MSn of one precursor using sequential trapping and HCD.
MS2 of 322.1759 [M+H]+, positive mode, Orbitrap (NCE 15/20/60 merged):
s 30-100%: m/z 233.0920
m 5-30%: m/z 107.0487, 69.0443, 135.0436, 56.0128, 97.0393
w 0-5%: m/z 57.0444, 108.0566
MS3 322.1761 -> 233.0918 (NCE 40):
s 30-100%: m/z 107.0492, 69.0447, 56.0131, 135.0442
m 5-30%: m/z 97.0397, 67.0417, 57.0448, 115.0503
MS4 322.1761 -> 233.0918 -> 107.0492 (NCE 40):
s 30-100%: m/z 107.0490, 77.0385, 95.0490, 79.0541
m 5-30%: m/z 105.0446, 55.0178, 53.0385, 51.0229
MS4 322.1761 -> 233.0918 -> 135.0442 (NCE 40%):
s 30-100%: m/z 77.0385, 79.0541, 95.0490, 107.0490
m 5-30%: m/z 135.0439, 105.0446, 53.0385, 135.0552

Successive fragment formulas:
C16H24N3O4+ -(C4H11NO)-> C12H13N2O3+ -(C5H6N2O2)-> C7H7O+
C16H24N3O4+ -(C4H11NO)-> C12H13N2O3+ -(C4H6N2O)-> C8H7O2+
1. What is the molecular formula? C16H23N3O4
2. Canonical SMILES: N(Cc1ccc(OCc2nc(C)no2)c(OC)c1)C(C)(C)CO
